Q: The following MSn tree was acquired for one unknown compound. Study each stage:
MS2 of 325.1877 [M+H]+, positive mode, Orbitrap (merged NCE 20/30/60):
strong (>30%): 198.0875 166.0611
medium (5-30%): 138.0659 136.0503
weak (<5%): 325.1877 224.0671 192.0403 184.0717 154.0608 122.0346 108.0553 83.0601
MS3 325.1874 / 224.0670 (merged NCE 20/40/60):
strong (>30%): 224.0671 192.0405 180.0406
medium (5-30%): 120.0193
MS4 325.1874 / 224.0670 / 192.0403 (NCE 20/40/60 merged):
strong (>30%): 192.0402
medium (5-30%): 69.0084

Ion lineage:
C15H25N4O4+, minus C6H15N gives C9H10N3O4+, minus CH4O gives C8H6N3O3+
MolecularFormula:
C15H24N4O4
Identify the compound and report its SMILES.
COC(=O)c1c(NC(=O)NCCCC(C)C)nc2n1CCOC2
